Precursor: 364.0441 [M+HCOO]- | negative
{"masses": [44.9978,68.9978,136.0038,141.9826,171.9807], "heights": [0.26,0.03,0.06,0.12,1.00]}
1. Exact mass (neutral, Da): 319.0459
2. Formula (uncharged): C12H14ClNO7
3. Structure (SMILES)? CC1OC(Oc2ccc([N+](=O)[O-])cc2Cl)C(O)C(O)C1O
4. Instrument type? Orbitrap ID-X
5. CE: 60% (normalized)
